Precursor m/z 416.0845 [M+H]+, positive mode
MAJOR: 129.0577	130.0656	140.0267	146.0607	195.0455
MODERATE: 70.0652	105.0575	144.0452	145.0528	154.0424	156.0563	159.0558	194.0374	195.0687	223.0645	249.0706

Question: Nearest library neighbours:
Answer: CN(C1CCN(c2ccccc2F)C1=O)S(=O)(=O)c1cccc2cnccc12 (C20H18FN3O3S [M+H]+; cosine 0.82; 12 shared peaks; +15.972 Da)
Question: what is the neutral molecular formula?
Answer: C20H18ClN3O3S
Question: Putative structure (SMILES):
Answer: CN(C1CCN(c2ccccc2Cl)C1=O)S(=O)(=O)c1cccc2cnccc12
Question: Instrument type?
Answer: Orbitrap ID-X
Question: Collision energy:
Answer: 45% (normalized)
